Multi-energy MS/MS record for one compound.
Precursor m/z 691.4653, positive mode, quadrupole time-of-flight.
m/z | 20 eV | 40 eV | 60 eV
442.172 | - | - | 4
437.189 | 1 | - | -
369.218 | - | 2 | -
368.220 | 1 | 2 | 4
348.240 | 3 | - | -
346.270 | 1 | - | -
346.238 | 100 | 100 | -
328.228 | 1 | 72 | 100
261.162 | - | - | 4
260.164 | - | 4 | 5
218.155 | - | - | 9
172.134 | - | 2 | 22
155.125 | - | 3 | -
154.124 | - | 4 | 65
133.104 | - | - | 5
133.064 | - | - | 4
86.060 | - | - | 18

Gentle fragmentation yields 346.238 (C21H32NO3+) as the main ion, while stronger fragmentation makes 328.228 (C21H30NO2+) the main ion.
1. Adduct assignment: [2M+H]+
2. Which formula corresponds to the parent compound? C21H31NO3
3. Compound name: 1-[3-(2-hydroxycyclopentyl)morpholin-4-yl]-3-[4-(propan-2-yl)phenyl]propan-1-one
4. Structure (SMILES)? CC(C)c1ccc(CCC(=O)N2CCOCC2C2CCCC2O)cc1
